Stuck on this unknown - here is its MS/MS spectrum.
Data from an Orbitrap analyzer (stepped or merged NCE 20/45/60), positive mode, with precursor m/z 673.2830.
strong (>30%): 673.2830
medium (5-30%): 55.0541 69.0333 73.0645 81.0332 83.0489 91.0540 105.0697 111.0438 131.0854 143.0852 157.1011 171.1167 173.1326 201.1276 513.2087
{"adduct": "[M+Na]+", "neutral_mass": "650.2938", "precursor_ion": "C33H46NaO13+", "fragments": "131.0854 C10H11+, 111.0438 C6H7O2+, 105.0697 C8H9+, 83.0489 C5H7O+, 81.0332 C5H5O+, 73.0645 C4H9O+, 69.0333 C4H5O+, 55.0541 C4H7+", "formula": "C33H46O13", "rdbe": "11", "class": "Carboxylic acids and derivatives / Pentacarboxylic acids and derivatives", "np_class": "Terpenoids; Diterpenoids; Colensane and Clerodane diterpenoids", "groups": "ester; epoxide", "smiles": "O1C=CC2CC(C3(C)C(C)CC(OC(C)=O)C4(COC(C)=O)C3CC(OC(C)=O)C(OC(=O)C(C)(CC)OC(C)=O)C43CO3)OC12", "name": "Clerodendrin b acetate", "reported_from": "Volkameria inermis"}
